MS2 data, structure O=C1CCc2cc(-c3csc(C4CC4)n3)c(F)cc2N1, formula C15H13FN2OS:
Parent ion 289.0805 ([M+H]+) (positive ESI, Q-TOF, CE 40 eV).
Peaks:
- Mid [5–30 %]: 158.061 / 166.013 / 174.038 / 178.067 / 189.059 / 202.033 / 222.037 [C14H8NS+] / 235.071 [C12H12FN2S+] / 247.070 [C13H12FN2S+]
- High [> 30 %]: 180.028 / 221.031 / 289.081 [C15H14FN2OS+]
CCS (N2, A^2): 166.3
